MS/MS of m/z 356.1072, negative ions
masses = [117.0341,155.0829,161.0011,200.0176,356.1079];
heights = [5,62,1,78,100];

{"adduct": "[M-H]-", "neutral_mass": "357.1147", "formula": "C18H19N3O3S", "fragments": "200.0176 C11H6NOS-, 155.0829 C7H11N2O2-, 117.0341 C8H5O-", "name": "N-(2-{[2-(1-benzofuran-2-yl)-1,3-thiazol-4-yl]formamido}ethyl)-2-methylpropanamide", "smiles": "CC(C)C(=O)NCCNC(=O)c1csc(-c2cc3ccccc3o2)n1", "instrument": "Bruker timsTOF Pro 2", "collision_energy": "20/40/60 eV combined", "ccs": "196.4"}
